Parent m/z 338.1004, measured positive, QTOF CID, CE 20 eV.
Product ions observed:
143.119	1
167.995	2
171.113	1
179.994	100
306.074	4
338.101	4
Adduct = [M+H]+
Neutral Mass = 337.0919
Precursor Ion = C15H20N3O2S2+
Fragments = 306.074 C14H16N3OS2+; 179.994 C8H6NS2+
Neutral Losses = CH4O (methanol) to 306.074
Formula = C15H19N3O2S2
Rdbe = 8
Groups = lactam, methoxy, tertiary amine, piperazine, thiophene, thiazole
Smiles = COCCN1CCN(Cc2cnc(-c3cccs3)s2)CC1=O
